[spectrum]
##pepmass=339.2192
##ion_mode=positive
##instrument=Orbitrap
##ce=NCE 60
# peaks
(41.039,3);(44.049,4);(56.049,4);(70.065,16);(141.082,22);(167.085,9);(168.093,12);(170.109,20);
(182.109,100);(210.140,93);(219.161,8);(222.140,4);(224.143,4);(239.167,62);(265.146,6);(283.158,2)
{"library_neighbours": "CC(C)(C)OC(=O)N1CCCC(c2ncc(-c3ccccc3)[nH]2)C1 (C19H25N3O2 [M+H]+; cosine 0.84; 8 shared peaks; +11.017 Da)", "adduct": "[M+H]+", "candidate_formulas": "C17H27FN4O2 (+0.4 ppm), C18H31N2O2P (-1.2 ppm), C19H31ClN2O (-1.7 ppm), C20H26N4O (+3.7 ppm); 12 CHNOPSFCl formulas within 5 ppm", "formula": "C17H27FN4O2", "smiles": "CC(C)c1ncnc(N(C)CC2CN(C(=O)OC(C)(C)C)C2)c1F"}
